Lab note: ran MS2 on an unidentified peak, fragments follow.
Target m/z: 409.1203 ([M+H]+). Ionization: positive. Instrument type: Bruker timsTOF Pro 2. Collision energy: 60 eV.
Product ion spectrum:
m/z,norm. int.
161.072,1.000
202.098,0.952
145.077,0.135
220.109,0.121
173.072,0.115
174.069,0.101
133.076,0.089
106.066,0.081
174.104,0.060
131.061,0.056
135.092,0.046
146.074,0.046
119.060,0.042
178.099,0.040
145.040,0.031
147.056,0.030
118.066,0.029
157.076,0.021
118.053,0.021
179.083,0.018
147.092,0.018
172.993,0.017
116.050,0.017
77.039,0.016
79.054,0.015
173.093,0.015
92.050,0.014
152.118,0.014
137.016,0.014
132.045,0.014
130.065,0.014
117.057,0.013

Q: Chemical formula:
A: C19H22Cl2N4O2
Q: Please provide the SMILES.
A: CC(=O)NCC1CCn2ncc(C(=O)NCCc3ccc(Cl)cc3Cl)c2C1
